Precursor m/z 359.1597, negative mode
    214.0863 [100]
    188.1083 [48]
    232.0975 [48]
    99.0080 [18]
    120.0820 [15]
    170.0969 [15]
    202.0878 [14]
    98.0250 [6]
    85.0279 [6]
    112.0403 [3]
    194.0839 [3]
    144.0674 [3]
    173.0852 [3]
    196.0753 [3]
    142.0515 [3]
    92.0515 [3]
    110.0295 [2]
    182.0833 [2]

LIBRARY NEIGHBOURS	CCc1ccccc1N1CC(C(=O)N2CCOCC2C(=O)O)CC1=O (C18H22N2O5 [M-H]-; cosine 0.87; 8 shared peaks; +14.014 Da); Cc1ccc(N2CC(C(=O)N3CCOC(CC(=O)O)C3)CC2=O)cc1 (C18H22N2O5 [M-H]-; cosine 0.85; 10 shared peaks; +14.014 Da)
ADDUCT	[M-H]-
CANDIDATE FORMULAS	C16H28ClF3O3 (-2.6 ppm), C19H24N2O5 (-4.3 ppm), C20H20N6O (-8.0 ppm), C18H29ClO5 (-9.4 ppm); 70 CHNOPSFCl formulas within 10 ppm
FORMULA	C19H24N2O5
PRECURSOR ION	C19H23N2O5-
FRAGMENTS	214.0863 C13H12NO2-; 202.0878 C12H12NO2-; 188.1083 C12H14NO-; 170.0969 C12H12N-; 120.0820 C8H10N-; 99.0080 C4H3O3-; 98.0250 C4H4NO2-; 85.0279 C4H5O2-
SMILES	C(=O)(C1CC(=O)N(c2cccc(C)c2C)C1)N1CCOC(CC(=O)O)C1
INSTRUMENT	Bruker timsTOF Pro 2
COLLISION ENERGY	40 eV
CCS	199.3
